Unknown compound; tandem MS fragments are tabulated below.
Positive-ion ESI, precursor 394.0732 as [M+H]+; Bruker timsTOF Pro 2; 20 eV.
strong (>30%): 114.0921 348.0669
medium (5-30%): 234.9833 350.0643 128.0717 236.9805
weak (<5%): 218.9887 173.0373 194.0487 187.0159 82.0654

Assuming [M+H]+, subtracting the adduct gives 394.0732 - 1.0073 = 393.0659 Da for the neutral.
Mass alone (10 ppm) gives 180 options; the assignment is C15H20ClNO7S, error +2.6 ppm, RDBE 6.
Assign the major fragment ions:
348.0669 C14H19ClNO5S+, loss of formic acid (or H2O + CO) (CH2O2)
234.9833 C8H8ClO4S+, loss of C7H13NO3
218.9887 C8H8ClO3S+, loss of C7H13NO4
128.0717 C6H10NO2+, loss of C9H11ClO5S
114.0921 C6H12NO+, loss of C9H9ClO6S
For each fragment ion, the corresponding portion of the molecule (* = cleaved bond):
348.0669 *C1(COC)CCCN1S(=O)(=O)c1cc(Cl)c(OC)cc1OC
234.9833 *S(=O)(=O)c1cc(Cl)c(OC)cc1OC
128.0717 *CC1(C(=O)O)CCCN1*
114.0921 *N1CCCC1(*)COC
Final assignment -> 1-(5-chloro-2,4-dimethoxybenzenesulfonyl)-2-(methoxymethyl)pyrrolidine-2-carboxylic acid, C15H20ClNO7S, COCC1(C(=O)O)CCCN1S(=O)(=O)c1cc(Cl)c(OC)cc1OC
